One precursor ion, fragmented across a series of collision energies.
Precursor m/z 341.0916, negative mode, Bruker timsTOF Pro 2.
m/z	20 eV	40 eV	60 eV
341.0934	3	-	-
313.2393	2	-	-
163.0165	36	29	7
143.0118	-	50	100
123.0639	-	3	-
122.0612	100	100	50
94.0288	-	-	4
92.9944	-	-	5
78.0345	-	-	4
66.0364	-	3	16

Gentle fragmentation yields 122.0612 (C7H8NO-) as the main ion, while stronger fragmentation makes 143.0118 (C7H2F3-) the main ion.
Question: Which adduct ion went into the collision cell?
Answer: [M-H]-
Question: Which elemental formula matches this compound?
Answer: C16H14F4N2O2
Question: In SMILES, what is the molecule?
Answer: O=C(NCc1noc2c1CCCC2)c1cc(C(F)(F)F)ccc1F
